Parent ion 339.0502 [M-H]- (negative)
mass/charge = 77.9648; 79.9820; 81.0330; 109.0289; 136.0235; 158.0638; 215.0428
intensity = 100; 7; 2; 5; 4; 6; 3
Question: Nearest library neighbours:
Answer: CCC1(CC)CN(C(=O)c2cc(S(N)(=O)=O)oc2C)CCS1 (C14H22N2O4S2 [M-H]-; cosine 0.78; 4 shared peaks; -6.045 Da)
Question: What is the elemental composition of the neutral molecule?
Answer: C14H16N2O4S2
Question: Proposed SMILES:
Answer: CC1c2ccsc2CCN1C(=O)c1cc(S(N)(=O)=O)oc1C
Question: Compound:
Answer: 5-methyl-4-{4-methyl-4H,5H,6H,7H-thieno[3,2-c]pyridine-5-carbonyl}furan-2-sulfonamide
Question: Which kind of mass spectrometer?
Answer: Bruker timsTOF Pro 2
Question: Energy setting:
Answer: 60 eV
Question: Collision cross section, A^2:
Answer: 196.8
